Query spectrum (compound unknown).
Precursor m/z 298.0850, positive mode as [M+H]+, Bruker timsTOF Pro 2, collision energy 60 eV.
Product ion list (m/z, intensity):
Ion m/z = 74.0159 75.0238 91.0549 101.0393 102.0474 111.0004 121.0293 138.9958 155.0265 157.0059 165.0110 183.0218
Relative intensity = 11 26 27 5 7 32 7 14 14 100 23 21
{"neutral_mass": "297.0768", "diagnostic_ions": "91.0549 = benzyl/tropylium", "formula": "C14H16ClNO4", "smiles": "O=C(O)C1CCCN1Cc1cc(Cl)c2c(c1)OCCO2"}
